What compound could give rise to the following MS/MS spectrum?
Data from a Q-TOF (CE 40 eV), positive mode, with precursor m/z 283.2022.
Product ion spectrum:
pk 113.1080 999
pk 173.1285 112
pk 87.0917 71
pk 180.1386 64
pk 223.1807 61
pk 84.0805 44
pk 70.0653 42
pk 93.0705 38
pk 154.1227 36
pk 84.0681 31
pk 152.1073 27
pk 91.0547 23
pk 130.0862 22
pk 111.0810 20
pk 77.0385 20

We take [M+H]+, so the intact neutral weighs 283.2022 - 1.0073 = 282.1949 Da.
Against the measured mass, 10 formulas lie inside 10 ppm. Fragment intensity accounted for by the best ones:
C8H26N8OS -0.4 ppm, 82%
C15H26N2O3 +2.1 ppm, 100%
C9H27N6O2P +5.7 ppm, 90%
C13H23FN6 -6.7 ppm, 89%
C8H23FN8O2 +7.5 ppm, 91%
The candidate C15H26N2O3 wins on explained fragment intensity; error +2.1 ppm, RDBE 4.
Going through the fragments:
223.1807 C13H23N2O+, loss of acetic acid (C2H4O2)
180.1386 C11H18NO+, loss of C4H9NO2
173.1285 C8H17N2O2+, loss of C7H10O
113.1080 C6H13N2+, loss of C9H14O3
87.0917 C4H11N2+, loss of C11H16O3
84.0805 C5H10N+, loss of C10H17NO3
70.0653 C4H8N+, loss of C11H19NO3
The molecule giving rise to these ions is C(CC(=O)N1CCN(C(C)CC(=O)O)CC1)C1CCC1 (C15H26N2O3).
